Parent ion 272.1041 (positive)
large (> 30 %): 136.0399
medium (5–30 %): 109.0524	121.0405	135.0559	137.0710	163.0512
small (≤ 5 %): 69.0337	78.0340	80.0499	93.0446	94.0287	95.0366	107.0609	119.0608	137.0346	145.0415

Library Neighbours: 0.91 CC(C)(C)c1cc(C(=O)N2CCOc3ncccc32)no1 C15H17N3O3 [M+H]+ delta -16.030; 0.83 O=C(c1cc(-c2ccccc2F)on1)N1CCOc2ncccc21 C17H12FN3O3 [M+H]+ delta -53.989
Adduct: [M+H]+
Candidate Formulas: C14H13N3O3 (+4.2 ppm), C8H15F2N3O5 (-4.3 ppm), C9H13F4N3O2 (+9.0 ppm), C9H11F2N7O (-9.2 ppm); 25 CHNOPSFCl formulas within 10 ppm
Formula: C14H13N3O3
Fragments: 163.0512 C8H7N2O2+, 136.0399 C7H6NO2+, 135.0559 C7H7N2O+, 121.0405 C6H5N2O+, 109.0524 C6H7NO+
Rdbe: 10
Name: 5-cyclopropyl-3-{1H,2H,3H-pyrido[2,3-b][1,4]oxazine-1-carbonyl}-1,2-oxazole
Smiles: O=C(c1cc(C2CC2)on1)N1CCOc2ncccc21
Instrument: Bruker timsTOF Pro 2
Collision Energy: 40 eV
